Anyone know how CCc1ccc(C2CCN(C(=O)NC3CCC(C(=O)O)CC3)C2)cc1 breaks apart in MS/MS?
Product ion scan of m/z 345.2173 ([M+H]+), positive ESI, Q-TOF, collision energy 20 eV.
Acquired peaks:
# INTENSE [>30%]
345.218 [C20H29N2O3+], 202.123 [C13H16NO+]
# MODERATE [5-30%]
133.066, 126.092 [C7H12NO+], 159.118 [C12H15+], 176.144 [C12H18N+]
# FAINT [<5%]
219.150 [C13H19N2O+]
Ion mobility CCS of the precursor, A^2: 193.0
